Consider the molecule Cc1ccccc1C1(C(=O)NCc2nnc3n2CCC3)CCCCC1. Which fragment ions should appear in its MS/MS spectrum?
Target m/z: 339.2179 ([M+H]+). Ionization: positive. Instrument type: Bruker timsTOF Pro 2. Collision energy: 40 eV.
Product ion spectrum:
79.0539 2
81.0697 5
105.0700 100
110.0714 17
122.0715 23
139.0982 42
173.1327 6
339.2195 2
Ion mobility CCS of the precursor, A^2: 185.9
